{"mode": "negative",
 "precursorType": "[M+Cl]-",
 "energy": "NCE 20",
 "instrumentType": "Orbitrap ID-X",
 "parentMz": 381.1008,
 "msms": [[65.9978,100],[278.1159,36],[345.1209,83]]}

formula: C16H19ClN6O
precursor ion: C16H19Cl2N6O-
groups: amide; nitrile; piperidine; pyrimidine; aryl chloride
smiles: CC1CCN(C(=O)CC#N)CC1N(C)c1nc(Cl)nc2[nH]ccc12
